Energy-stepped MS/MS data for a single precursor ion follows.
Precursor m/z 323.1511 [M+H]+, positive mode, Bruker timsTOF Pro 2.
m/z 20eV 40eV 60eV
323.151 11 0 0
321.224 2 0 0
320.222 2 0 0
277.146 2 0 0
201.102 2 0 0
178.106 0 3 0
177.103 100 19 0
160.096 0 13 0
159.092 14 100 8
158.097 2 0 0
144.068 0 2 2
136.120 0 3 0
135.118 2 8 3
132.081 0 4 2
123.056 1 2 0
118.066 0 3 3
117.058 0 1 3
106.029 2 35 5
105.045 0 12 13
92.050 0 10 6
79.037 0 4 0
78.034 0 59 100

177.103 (C10H13N2O+) rules the low-energy spectrum, and 78.034 (C5H4N+) rules the high-energy one.
1. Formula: C18H18N4O2
2. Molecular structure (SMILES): CC(C)C(NC(=O)c1ccccn1)c1nc(-c2ccccc2)no1
